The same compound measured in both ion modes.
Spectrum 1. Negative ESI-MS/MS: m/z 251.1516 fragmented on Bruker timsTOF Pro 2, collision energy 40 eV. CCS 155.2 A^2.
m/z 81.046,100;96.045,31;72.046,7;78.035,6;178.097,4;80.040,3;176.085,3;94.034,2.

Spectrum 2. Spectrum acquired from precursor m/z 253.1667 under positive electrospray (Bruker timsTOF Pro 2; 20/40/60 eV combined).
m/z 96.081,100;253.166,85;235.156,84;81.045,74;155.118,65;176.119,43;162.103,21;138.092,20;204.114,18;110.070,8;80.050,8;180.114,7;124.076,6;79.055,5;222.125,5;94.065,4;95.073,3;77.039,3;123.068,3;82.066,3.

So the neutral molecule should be 252.1589 from 251.1516 as [M-H]-, 252.1594 from 253.1667 as [M+H]+.
formula	C12H20N4O2
fragments	from the [M+H]+ precursor, 235.156 C12H19N4O+, 176.119 C10H14N3+, 155.118 C8H15N2O+, 96.081 C6H10N+, 81.045 C4H5N2+
smiles	CNC(=O)CC1(O)CCCN(Cc2cc[nH]n2)C1
name	2-{3-hydroxy-1-[(1H-pyrazol-3-yl)methyl]piperidin-3-yl}-N-methylacetamide
